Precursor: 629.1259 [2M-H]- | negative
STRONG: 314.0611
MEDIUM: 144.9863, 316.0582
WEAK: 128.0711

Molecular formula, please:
C14H15ClFNO4
Precursor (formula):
C28H29Cl2F2N2O8-
Fragment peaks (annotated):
144.9863 C6H3ClFO-, 128.0711 C6H10NO2-
IHD?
7
Which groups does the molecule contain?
carboxylic acid, amide, benzene ring, pyrrolidine, aryl fluoride, aryl chloride
Please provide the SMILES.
CC1(C(=O)O)CCN(C(=O)COc2ccc(F)cc2Cl)C1
Instrument:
Bruker timsTOF Pro 2
Energy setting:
stepped 20/40/60 eV
Collision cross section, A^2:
234.2
